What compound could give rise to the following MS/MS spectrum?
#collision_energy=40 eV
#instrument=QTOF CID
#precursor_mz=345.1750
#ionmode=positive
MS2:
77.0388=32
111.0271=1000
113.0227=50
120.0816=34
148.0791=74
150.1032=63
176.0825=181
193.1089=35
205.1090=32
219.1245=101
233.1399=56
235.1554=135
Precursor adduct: [M+H]+. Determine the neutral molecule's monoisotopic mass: 344.1671. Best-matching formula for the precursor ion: C18H25N4OS+. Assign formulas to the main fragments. 235.1554 C12H19N4O+; 176.0825 C9H10N3O+; 111.0271 C6H7S+. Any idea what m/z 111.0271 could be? C6H7S+. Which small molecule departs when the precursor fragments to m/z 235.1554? C6H6S. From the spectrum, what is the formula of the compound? C18H24N4OS. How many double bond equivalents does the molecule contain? 9. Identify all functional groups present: amide, aniline nitrogen, pyrrolidine, thiophene. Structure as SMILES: Cc1ccsc1CN(C(=O)c1ccc(N2CCCC2)nn1)C(C)C. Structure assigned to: N-[(3-methylthiophen-2-yl)methyl]-N-(propan-2-yl)-6-(pyrrolidin-1-yl)pyridazine-3-carboxamide.
